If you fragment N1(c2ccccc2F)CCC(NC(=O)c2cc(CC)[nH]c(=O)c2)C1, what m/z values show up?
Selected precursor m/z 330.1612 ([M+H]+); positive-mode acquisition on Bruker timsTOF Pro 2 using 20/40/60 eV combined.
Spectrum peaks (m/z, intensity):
BIG PEAKS [30-100%]: 330.162 [C18H21FN3O2+]	164.088 [C10H11FN+]. MID-SIZE PEAKS [5-30%]: 122.040 [C7H5FN+]	150.056 [C8H8NO2+]	124.058	122.061 [C7H8NO+]	77.039	162.072 [C10H9FN+]	95.030 [C6H4F+]	79.055. SMALL PEAKS [0-5%]: 94.066 [C6H8N+]	179.098 [C10H12FN2+]	136.056 [C8H7FN+].
